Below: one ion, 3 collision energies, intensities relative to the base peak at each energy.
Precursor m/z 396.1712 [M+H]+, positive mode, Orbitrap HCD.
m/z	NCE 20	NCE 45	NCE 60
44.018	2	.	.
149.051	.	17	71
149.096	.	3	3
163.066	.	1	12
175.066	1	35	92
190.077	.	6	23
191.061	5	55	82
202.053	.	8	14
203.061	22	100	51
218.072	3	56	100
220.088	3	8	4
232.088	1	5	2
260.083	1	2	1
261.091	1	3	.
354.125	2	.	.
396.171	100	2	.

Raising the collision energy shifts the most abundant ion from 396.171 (C22H23FN3O3+) to 218.072 (C11H9FN3O+).
Fragments: 218.072 C11H9FN3O+; 203.061 C11H8FN2O+; 202.053 C11H7FN2O+; 191.061 C10H8FN2O+; 190.077 C10H9FN3+; 175.066 C10H8FN2+; 163.066 C9H8FN2+; 149.051 C8H6FN2+
Formula: C22H22FN3O3
Smiles: CC(C)c1ccc(OCC(=O)N2CCc3nc4ccc(F)cn4c(=O)c3C2)cc1
